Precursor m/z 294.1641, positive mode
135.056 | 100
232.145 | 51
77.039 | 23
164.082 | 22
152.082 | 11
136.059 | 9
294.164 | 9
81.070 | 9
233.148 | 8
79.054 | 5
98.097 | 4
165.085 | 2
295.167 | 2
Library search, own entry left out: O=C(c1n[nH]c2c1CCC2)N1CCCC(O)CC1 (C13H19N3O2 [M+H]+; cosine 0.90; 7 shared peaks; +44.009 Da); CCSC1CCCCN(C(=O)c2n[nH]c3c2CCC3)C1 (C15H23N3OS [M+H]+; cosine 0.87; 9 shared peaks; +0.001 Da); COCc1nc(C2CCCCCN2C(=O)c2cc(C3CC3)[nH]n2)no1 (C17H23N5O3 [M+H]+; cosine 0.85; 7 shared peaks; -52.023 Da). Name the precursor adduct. [M+H]+. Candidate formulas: C15H23N3OS (+2.2 ppm), C8H20FN9S (+7.4 ppm), C16H24NO2P (+8.0 ppm), C15H20FN3O2 (+9.8 ppm); 18 CHNOPSFCl formulas within 10 ppm. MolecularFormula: C15H23N3OS. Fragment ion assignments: 232.145 C13H18N3O+; 135.056 C7H7N2O+; 77.039 C6H5+. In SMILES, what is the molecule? CCSC1CCCCN(C(=O)c2cc(C3CC3)[nH]n2)C1. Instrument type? Bruker timsTOF Pro 2. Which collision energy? 20/40/60 eV combined. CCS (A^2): 170.1.
